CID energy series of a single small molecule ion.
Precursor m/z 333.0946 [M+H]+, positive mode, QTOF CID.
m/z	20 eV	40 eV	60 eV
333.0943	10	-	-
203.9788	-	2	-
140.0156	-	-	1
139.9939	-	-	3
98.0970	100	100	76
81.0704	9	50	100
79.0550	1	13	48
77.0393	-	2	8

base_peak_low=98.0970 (C6H12N+); base_peak_high=81.0704 (C6H9+)
{"formula": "C13H20N2O4S2", "smiles": "COC(=O)c1scc(C)c1S(=O)(=O)NC1(CN)CCCC1"}
